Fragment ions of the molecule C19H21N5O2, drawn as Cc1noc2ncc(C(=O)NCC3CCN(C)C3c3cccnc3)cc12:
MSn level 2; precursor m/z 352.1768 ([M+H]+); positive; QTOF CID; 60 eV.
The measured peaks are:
above 30% of base peak: 96.0807; 120.0808; 161.0346; 133.0396; 80.0495; 117.0575; 118.0649; 130.0657
CCS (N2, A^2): 191.6
